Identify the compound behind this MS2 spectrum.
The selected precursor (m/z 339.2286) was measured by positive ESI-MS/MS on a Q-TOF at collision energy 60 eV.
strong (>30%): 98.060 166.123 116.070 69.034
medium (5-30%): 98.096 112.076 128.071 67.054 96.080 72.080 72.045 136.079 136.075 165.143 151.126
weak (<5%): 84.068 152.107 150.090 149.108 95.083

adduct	[M+H]+
formula	C18H30N2O4
smiles	CC1(C)CN(C(=O)C2CC2)CCN1C(=O)CCOC1CCOCC1
